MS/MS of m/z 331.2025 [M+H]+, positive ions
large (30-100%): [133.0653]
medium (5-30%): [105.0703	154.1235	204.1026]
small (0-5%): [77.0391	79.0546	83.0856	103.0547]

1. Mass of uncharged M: 330.1943
2. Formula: C19H26N2O3
3. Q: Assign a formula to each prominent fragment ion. 204.1026 C12H14NO2+; 154.1235 C9H16NO+; 133.0653 C9H9O+; 105.0703 C8H9+; 79.0546 C6H7+
4. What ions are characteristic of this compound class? 77.0391 = phenyl
5. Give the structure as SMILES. O=C(Cc1ccc2c(c1)CCO2)NCCNC(=O)CC1CCCC1
6. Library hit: N-[2-(2-cyclopentylacetamido)ethyl]-2-(2,3-dihydro-1-benzofuran-5-yl)acetamide
7. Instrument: Bruker timsTOF Pro 2
8. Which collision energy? 60 eV
9. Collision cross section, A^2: 191.3
